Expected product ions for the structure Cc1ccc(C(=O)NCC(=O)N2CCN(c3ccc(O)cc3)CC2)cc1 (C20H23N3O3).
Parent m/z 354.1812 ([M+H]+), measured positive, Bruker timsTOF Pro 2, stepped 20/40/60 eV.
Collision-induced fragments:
91.054 = 288 <C7H7+>; 119.049 = 681 <C8H7O+>; 134.060 = 58 <C8H8NO+>; 136.076 = 203 <C8H10NO+>; 148.076 = 48 <C9H10NO+>; 176.071 = 120 <C10H10NO2+>; 179.118 = 1000 <C10H15N2O+>; 354.182 = 61 <C20H24N3O3+>
